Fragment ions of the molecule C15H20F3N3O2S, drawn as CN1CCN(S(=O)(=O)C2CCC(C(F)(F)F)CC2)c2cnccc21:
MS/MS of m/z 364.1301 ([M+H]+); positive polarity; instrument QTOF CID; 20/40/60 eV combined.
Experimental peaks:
# Major, >30%
148.087, 149.095, 364.131
# Moderate, 5-30%
122.084, 134.072
# Minor, <5%
93.058, 107.061, 119.061, 121.076, 133.069
CCS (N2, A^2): 180.0
